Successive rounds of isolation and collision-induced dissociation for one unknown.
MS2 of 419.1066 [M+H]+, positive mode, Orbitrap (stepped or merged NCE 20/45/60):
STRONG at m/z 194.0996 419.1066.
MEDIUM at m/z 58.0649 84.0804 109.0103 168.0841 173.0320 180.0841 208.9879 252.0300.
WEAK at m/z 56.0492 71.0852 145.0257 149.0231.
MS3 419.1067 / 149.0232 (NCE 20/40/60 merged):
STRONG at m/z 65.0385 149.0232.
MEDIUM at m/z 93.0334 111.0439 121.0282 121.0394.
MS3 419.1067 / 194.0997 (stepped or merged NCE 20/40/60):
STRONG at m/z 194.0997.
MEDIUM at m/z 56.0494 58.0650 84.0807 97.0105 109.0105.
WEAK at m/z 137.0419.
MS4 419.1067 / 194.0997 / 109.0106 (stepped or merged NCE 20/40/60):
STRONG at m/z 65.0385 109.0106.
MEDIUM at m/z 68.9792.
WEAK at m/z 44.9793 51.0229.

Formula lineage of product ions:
C18H22F3N2O2S2+, minus C12H15FN2O2S gives C6H7F2S+
C18H22F3N2O2S2+, minus C7H6F3NO2S gives C11H16NS+, minus C5H11N gives C6H5S+
- Based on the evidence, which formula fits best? C18H21F3N2O2S2
- Proposed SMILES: O=S(=O)(NCCN1CCC(c2cccs2)CC1)c1ccc(C(F)(F)F)cc1
